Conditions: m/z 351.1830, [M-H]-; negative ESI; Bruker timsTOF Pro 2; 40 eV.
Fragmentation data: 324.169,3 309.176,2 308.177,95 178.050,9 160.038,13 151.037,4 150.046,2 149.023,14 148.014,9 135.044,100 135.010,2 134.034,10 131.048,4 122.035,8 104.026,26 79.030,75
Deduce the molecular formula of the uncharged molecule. C20H24N4O2
Give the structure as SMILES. NC(=O)c1nccnc1C(=O)NCC1(c2ccccc2)CCCCCC1
Can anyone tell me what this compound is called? N2-[(1-phenylcycloheptyl)methyl]pyrazine-2,3-dicarboxamide
